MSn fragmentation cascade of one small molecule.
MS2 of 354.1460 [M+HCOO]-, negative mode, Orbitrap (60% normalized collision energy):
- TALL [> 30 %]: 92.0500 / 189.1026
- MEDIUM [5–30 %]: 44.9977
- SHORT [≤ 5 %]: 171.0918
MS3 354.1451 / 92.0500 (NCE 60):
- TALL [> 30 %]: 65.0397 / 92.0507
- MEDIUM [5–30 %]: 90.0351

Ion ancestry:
C19H20N3O4-, minus C13H14N2O4 gives C6H6N-
So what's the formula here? C18H19N3O2
Output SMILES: Cc1ccc(NC(=O)Nc2ccccc2)cc1N1CCCC1=O
